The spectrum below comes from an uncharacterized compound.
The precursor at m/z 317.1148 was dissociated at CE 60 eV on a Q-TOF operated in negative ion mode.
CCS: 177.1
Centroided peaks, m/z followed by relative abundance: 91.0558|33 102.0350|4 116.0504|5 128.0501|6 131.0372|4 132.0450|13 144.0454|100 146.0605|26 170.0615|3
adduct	[M-H]-
neutral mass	318.1216
precursor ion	C16H17N2O5-
fragments	146.0605 C9H8NO-; 144.0454 C9H6NO-; 132.0450 C8H6NO-; 128.0501 C9H6N-; 116.0504 C8H6N-; 102.0350 C7H4N-; 91.0558 C7H7-
formula	C16H18N2O5
rdbe	9
groups	carboxylic acid; amide; lactam; benzene ring; morpholine
smiles	O=C(O)CC1CN(C(=O)CN2Cc3ccccc3C2=O)CCO1
